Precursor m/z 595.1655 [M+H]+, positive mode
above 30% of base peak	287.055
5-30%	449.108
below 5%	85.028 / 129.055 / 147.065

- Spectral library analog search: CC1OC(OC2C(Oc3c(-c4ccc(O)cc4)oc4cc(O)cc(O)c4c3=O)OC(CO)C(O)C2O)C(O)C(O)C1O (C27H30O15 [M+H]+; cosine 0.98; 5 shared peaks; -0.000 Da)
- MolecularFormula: C27H30O15
- Give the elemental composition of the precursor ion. C27H31O15+
- Identify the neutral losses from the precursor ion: C6H10O4 (an anhydro-deoxyhexose) to 449.108
- Which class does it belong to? Flavonoid glycosides
- Structure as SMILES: CC1OC(OCC2OC(Oc3c(-c4ccc(O)cc4)oc4cc(O)cc(O)c4c3=O)C(O)C(O)C2O)C(O)C(O)C1O
- Taxonomic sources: Ginkgo biloba, Camellia sinensis, Prunus avium, Morinda morindoides and 134 more
- Instrument: Orbitrap ID-X
- CE: NCE 15
